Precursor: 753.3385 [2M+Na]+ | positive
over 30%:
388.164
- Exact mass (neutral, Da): 365.1739
- What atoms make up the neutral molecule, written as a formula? C21H23N3O3
- Instrument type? Bruker timsTOF Pro 2
- CE: 20/40/60 eV combined
- CCS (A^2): 262.7
